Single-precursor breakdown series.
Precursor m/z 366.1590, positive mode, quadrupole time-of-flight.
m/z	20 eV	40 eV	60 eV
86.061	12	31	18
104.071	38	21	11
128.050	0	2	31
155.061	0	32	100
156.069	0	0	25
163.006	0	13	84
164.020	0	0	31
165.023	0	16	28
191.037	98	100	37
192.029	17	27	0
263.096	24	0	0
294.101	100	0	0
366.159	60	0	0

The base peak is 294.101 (C14H17ClN3O2+) when the collision energy is low and 155.061 (C10H7N2+) when it is high.
{"adduct": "[M+H]+", "fragments": "294.101 C14H17ClN3O2+; 263.096 C14H16ClN2O+; 191.037 C10H8ClN2+; 165.023 C8H6ClN2+; 163.006 C8H4ClN2+; 156.069 C10H8N2+; 155.061 C10H7N2+; 128.050 C9H6N+", "formula": "C18H24ClN3O3", "smiles": "CN(C)C(=O)COCC1CN(c2c(Cl)cccc2C#N)CC(C)(C)O1"}
